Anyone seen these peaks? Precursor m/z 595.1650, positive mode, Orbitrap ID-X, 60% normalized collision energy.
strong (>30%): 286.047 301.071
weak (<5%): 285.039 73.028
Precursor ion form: [M+H]+. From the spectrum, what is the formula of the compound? C27H30O15. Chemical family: Phenylpropanoids and polyketides > Isoflavonoids. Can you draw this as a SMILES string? COc1c(OC2OC(COC3OCC(O)C(O)C3O)C(O)C(O)C2O)cc2occ(-c3ccc(O)cc3)c(=O)c2c1O. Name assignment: Tectorigenin 7-O-xylosylglucoside.
